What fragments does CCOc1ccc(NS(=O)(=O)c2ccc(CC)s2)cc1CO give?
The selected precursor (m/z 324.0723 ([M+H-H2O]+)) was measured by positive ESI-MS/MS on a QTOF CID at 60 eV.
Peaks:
<peaks>
77.038 <100> [C6H5+]
99.026 <79> [C5H7S+]
104.049 <35> [C7H6N+]
111.027 <33> [C6H7S+]
158.993 <30> [C6H7OS2+]
97.012 <22> [C5H5S+]
186.037 <20>
94.042 <19> [C6H6O+]
</peaks>
CCS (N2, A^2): 175.9
